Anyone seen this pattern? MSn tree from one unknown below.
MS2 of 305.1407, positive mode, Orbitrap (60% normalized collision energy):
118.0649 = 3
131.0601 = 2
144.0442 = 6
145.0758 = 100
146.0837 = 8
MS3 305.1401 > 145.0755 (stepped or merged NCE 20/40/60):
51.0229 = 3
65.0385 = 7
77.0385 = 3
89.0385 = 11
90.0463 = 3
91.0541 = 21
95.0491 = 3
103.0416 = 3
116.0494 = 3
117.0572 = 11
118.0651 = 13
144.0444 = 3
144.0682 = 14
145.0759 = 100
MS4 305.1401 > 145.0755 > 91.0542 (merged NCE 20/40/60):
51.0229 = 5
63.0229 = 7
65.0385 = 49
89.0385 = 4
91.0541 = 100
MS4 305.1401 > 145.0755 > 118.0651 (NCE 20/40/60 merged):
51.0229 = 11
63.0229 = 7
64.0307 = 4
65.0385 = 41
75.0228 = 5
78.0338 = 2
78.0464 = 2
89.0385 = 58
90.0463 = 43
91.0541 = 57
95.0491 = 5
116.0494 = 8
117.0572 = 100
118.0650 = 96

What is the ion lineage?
C18H17N4O+ -(C9H8N2O)-> C9H9N2+ -(C2H2N2)-> C7H7+
C18H17N4O+ -(C9H8N2O)-> C9H9N2+ -(CHN)-> C8H8N+
1. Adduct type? [M+H]+
2. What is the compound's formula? C18H16N4O
3. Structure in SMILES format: Cn1cnc2cc(CNC(=O)c3ccc4cc[nH]c4c3)ccc21
4. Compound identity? N-[(1-METHYL-1H-1,3-BENZODIAZOL-5-YL)METHYL]-1H-INDOLE-6-CARBOXAMIDE
